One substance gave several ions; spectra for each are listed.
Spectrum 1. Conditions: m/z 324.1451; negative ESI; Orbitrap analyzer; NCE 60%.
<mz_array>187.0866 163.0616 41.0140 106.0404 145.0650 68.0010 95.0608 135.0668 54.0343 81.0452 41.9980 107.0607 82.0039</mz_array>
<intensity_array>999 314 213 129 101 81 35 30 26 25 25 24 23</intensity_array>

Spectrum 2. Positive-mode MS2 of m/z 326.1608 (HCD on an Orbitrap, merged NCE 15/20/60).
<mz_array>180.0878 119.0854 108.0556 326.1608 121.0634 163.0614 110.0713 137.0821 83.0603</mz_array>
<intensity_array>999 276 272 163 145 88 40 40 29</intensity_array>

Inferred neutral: 325.1524 from 324.1451 as [M-H]-; 325.1535 from 326.1608 as [M+H]+
formula: C17H19N5O2
fragments: from the [M-H]- precursor, 163.0616 C7H7N4O-, 145.0650 C10H9O-, 95.0608 C5H7N2-, 68.0010 C2N2O-, 41.0140 CHN2-
smiles: Cc1cc(CC(=O)Nc2nnc(-c3cc(C)nn3C)o2)ccc1C
